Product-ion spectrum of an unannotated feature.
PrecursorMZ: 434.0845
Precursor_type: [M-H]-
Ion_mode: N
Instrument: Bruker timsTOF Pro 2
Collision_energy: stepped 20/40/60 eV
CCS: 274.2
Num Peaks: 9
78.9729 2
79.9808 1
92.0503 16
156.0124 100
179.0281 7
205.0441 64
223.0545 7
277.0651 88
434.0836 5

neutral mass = 435.0923
precursor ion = C19H20N3O5S2-
fragments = 277.0651 C13H13N2O3S-; 223.0545 C10H11N2O2S-; 205.0441 C10H9N2OS-; 179.0281 C8H7N2OS-; 156.0124 C6H6NO2S-
formula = C19H21N3O5S2
rdbe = 11
groups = ester, sulfonamide, benzene ring, thiophene, pyrimidine
smiles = Cc1sc2nc(C(C)OC(=O)CCNS(=O)(=O)c3ccccc3)[nH]c(=O)c2c1C
